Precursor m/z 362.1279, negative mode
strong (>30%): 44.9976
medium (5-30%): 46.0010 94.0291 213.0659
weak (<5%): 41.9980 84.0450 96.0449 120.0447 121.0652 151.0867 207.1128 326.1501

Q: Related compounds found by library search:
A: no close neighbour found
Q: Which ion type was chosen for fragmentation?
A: [M+Cl]-
Q: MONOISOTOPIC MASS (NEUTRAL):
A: 327.1583
Q: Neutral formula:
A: C18H21N3O3
Q: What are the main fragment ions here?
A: 213.0659 C12H9N2O2-
Q: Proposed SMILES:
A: O=C(Nc1ccccc1)c1ccc(=O)n(CCN2CCOCC2)c1
Q: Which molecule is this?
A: 1-[2-(MORPHOLIN-4-YL)ETHYL]-6-OXO-N-PHENYL-1,6-DIHYDROPYRIDINE-3-CARBOXAMIDE
Q: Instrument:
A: Orbitrap ID-X
Q: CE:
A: NCE 60
